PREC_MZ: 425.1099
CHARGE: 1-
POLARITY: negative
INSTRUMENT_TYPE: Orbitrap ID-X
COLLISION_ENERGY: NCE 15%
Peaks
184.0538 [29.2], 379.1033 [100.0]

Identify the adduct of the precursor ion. [M+HCOO]-. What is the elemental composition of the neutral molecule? C17H18F2N4O2S. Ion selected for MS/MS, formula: C18H19F2N4O4S-.
